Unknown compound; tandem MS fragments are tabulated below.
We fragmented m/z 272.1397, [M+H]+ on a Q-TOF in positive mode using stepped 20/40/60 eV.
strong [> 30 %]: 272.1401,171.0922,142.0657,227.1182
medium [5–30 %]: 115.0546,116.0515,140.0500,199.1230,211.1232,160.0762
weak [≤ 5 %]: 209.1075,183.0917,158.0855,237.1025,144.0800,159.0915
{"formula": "C15H17N3O2", "smiles": "Cc1cc2ccccc2nc1N1CCC(O)(C(N)=O)C1"}
